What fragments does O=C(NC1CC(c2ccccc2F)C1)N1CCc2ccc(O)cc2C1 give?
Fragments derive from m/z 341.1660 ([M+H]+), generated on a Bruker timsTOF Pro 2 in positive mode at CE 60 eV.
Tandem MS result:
[109.045,100] C7H6F+ | [121.065,46] | [105.070,37] C8H9+ | [103.055,31] C8H7+ | [134.053,21] C9H7F+ |
[130.066,20] C9H8N+ | [77.039,20] C6H5+ | [158.061,19] | [133.047,15] C9H6F+ | [128.063,12] C10H8+ |
[83.030,9] | [91.055,9] C7H7+ | [161.048,8] C9H7NO2+ | [129.070,8] C10H9+ | [133.065,8] |
[79.055,7] | [93.070,7] C7H9+ | [127.055,7] C10H7+ | [147.060,7] C10H8F+ | [149.077,6] C10H10F+
Collision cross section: 190.5
